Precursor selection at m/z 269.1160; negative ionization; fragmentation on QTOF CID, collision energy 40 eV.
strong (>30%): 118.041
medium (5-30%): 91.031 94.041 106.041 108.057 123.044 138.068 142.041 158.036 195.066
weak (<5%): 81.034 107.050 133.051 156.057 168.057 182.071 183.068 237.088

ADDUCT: [M-H]-
NEUTRAL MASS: 270.1229
FORMULA: C13H14N6O
FRAGMENTS: 158.036 C8H4N3O-, 142.041 C8H4N3-, 138.068 C6H8N3O-, 118.041 C6H4N3-, 108.057 C5H6N3-, 106.041 C5H4N3-, 94.041 C4H4N3-, 91.031 C5H3N2-
SMILES: COC1CC(c2ncn[nH]2)N(c2cc(C#N)ccn2)C1
